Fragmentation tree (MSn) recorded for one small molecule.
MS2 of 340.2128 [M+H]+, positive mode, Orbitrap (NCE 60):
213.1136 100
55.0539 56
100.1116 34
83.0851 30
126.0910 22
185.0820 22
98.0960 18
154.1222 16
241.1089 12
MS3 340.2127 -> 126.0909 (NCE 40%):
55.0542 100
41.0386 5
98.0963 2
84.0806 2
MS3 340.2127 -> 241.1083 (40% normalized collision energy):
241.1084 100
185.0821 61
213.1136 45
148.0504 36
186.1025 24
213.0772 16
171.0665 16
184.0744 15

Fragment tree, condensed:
C19H26N5O+ -(C12H14N4)-> C7H12NO+
C19H26N5O+ -(C6H13N)-> C13H13N4O+
{"formula": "C19H25N5O", "smiles": "CC1CCCN(C(=O)C2CCCN(c3cnc4nccnc4c3)C2)C1", "name": "3-(3-METHYLPIPERIDINE-1-CARBONYL)-1-{PYRIDO[2,3-B]PYRAZIN-7-YL}PIPERIDINE"}
